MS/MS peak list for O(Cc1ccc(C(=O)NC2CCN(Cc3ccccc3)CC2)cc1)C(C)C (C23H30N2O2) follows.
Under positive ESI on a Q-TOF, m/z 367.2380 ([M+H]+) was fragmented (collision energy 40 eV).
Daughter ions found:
79.054 , 21 "C6H7+";
82.065 , 49 "C5H8N+";
89.039 , 34 "C7H5+";
91.054 , 999 "C7H7+";
107.049 , 35 "C7H7O+";
119.049 , 23 "C8H7O+";
135.044 , 256 "C8H7O2+";
174.128 , 310 "C12H16N+";
177.092 , 815 "C11H13O2+";
260.165 , 46 "C16H22NO2+";
367.239 , 37 "C23H31N2O2+"
CCS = 202.1
